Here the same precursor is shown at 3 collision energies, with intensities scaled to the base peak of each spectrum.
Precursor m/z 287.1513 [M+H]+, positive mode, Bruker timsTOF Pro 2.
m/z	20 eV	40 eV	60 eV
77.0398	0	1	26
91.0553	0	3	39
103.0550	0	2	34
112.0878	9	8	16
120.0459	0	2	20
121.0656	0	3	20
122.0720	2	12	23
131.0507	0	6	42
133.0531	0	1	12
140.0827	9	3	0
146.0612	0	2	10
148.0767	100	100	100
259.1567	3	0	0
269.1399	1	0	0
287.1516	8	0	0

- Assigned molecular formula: C15H18N4O2
- Known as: N-(1,5-dimethyl-1H-pyrazol-3-yl)-2,3,4,5-tetrahydro-1,4-benzoxazepine-5-carboxamide
- Translate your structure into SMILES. Cc1cc(NC(=O)C2NCCOc3ccccc32)nn1C
